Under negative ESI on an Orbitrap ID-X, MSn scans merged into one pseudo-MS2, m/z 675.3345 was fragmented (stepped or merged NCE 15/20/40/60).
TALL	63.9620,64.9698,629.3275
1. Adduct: [M+HCOO]-
2. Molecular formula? C32H47FN6O4S
3. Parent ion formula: C33H48FN6O6S-
4. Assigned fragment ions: 629.3275 C32H46FN6O4S-, 64.9698 HO2S-, 63.9620 O2S-
5. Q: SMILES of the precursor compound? CCN(C(=O)c1cc(F)ccc1Oc1cncnc1N1CC2(CCN(CC3CCC(NS(=O)(=O)CC)CC3)CC2)C1)C(C)C
